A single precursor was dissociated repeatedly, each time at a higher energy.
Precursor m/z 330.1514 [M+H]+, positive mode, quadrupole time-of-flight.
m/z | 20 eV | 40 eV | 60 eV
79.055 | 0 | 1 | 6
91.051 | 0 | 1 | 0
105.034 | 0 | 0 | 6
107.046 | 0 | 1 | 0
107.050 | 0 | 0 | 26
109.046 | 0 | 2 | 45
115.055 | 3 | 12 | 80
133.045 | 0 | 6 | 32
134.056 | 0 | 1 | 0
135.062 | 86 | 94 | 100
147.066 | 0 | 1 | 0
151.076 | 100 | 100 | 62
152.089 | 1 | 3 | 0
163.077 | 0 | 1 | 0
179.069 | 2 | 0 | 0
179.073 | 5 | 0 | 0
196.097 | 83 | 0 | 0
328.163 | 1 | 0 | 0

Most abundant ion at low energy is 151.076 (C9H11O2+); at high energy it is 135.062 (C9H8F+).
Molecular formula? C19H20FNO3
Putative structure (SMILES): COc1ccc(CC(=O)NC2CCc3cc(F)ccc32)cc1OC
